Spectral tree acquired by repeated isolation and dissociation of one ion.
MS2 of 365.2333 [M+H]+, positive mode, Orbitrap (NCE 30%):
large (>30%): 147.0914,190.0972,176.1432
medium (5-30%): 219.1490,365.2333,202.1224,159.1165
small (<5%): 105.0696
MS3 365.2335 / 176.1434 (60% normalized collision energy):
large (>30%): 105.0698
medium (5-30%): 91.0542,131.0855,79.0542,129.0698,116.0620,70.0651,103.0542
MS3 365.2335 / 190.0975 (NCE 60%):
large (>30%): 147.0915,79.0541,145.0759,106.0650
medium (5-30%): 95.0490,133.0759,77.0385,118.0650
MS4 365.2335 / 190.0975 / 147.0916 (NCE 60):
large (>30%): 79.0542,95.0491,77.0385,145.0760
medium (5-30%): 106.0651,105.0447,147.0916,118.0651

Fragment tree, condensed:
C22H29N4O+, minus C10H11N3O gives C12H18N+
C22H29N4O+, minus C12H17N gives C10H12N3O+, minus CHNO gives C9H11N2+
1. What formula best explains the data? C22H28N4O
2. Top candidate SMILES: c1cc(C)ccc1CC1CCCN1C(=O)NC1CCCc2nc(C)ncc21
